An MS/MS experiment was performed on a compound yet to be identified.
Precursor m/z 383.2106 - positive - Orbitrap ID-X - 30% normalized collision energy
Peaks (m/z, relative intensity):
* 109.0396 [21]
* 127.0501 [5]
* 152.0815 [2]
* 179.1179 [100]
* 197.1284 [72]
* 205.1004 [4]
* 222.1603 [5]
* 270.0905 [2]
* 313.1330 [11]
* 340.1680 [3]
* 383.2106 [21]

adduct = [M+H]+
formula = C18H30N4O3S
smiles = CCC(CC)n1nc(C(=O)N2CCN(C3CCS(=O)(=O)C3)CC2)cc1C
